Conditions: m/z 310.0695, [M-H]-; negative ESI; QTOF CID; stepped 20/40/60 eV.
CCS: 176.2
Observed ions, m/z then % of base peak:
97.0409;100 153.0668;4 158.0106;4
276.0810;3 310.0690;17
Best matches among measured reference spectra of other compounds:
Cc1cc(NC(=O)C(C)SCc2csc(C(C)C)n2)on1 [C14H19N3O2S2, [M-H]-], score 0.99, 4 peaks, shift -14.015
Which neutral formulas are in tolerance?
C13H17N3O2S2 (+1.8 ppm), C9H18Cl2F3N3O (-3.6 ppm), C12H13N3O7 (+4.6 ppm), C11H14N5O4P (-5.0 ppm), C12H14ClN5O3 (-5.6 ppm); 59 CHNOPSFCl formulas within 10 ppm
What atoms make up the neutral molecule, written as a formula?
C13H17N3O2S2
Peak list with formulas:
158.0106 C6H8NS2-, 153.0668 C7H9N2O2-, 97.0409 C4H5N2O-
What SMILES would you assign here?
CCc1nc(CSC(C)C(=O)Nc2cc(C)no2)cs1
